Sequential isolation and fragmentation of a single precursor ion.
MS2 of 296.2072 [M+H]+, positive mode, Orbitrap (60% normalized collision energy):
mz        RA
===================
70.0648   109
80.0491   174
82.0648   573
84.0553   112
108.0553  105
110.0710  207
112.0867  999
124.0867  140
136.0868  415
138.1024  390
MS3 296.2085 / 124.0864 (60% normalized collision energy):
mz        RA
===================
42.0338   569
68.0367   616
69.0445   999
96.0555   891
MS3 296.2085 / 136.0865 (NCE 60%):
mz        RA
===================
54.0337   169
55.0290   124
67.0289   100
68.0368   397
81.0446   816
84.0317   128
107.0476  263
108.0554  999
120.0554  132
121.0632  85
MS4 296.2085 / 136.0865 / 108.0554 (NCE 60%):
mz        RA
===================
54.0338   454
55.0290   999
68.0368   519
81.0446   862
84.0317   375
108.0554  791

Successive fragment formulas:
C14H26N5O2+, minus C8H16N2O2 gives C6H10N3+
C14H26N5O2+, minus C7H16N2O2 gives C7H10N3+, minus C2H4 gives C5H6N3+
Neutral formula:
C14H25N5O2
Structure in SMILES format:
CCn1ccnc1N1CCN(CC(=O)NCCOC)CC1
Title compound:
2-(4-(1-ethyl-1H-imidazol-2-yl)piperazin-1-yl)-N-(2-methoxyethyl)acetamide
